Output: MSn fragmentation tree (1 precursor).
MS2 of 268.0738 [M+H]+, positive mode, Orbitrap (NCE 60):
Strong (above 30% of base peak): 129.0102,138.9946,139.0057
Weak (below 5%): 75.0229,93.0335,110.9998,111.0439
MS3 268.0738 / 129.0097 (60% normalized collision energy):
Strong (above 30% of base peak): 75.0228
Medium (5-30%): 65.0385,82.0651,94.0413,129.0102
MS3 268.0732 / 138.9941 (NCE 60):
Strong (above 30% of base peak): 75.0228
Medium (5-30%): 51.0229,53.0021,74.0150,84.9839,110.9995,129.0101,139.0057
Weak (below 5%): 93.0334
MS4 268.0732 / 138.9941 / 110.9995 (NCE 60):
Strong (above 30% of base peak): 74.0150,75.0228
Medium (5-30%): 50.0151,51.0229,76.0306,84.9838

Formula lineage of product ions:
C13H15ClNO3+, minus C6H11NO2 gives C7H4ClO+, minus CO gives C6H4Cl+
- Write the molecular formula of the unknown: C13H14ClNO3
- Annotated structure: O=C(O)C1CCN(C(=O)c2ccc(Cl)cc2)CC1
